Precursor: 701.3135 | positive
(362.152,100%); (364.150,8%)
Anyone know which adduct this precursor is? [2M+Na]+. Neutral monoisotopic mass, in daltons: 339.1617. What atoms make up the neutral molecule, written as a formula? C16H25N3O3S. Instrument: Bruker timsTOF Pro 2. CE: 20 eV. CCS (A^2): 255.2.
